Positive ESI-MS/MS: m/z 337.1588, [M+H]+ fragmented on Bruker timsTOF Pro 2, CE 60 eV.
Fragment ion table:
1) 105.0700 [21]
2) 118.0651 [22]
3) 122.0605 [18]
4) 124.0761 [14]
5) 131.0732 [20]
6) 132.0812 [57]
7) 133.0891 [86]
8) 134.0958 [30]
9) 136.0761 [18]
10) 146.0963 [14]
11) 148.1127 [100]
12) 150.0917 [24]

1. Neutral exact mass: 336.1508
2. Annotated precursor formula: C17H25N2O3S+
3. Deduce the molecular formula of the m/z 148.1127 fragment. C10H14N+
4. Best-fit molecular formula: C17H24N2O3S
5. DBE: 7
6. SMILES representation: Cc1cccc(N2CCN(C(=O)C3CCS(=O)(=O)C3)CC2)c1C
7. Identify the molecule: 3-[4-(2,3-dimethylphenyl)piperazine-1-carbonyl]-1lambda6-thiolane-1,1-dione
